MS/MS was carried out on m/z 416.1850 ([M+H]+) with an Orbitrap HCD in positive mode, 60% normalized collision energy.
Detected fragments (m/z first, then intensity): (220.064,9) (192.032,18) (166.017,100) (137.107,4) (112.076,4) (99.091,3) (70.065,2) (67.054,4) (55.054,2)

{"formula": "C21H26ClN5O2", "smiles": "CC(=O)N1CCN(CC#CCOC2CCN(c3ncc(C#N)cc3Cl)CC2)CC1"}
